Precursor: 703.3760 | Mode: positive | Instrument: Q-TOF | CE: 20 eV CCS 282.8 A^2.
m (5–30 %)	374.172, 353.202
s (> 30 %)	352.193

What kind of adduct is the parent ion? [2M+H]+. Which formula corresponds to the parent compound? C22H25NO3. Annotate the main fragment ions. 352.193 C22H26NO3+.
